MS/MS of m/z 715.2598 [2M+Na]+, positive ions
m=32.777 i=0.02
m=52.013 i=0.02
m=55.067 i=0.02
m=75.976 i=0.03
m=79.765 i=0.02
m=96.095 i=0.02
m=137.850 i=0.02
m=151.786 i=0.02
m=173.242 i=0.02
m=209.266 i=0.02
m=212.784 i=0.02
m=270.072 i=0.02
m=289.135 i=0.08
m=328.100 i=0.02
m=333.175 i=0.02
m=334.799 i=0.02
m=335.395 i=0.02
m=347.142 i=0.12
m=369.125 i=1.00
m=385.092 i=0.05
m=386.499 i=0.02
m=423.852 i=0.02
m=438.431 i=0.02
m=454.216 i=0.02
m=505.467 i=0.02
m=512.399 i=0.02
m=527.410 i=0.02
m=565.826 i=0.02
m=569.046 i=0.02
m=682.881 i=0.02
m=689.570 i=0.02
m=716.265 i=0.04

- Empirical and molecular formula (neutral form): C18H22N2O3S
- Composition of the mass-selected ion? C36H44N4NaO6S2+
- Write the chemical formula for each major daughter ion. 369.125 C18H22N2NaO3S+
- Structural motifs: sulfone; urea; benzene ring; pyrrolidine
- Translate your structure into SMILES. N(C(=O)N1CCC(S(C)(=O)=O)C1)C(C)c1ccc2ccccc2c1
- Which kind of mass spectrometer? Bruker timsTOF Pro 2
- Energy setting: stepped 20/40/60 eV
- Collision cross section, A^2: 295.1
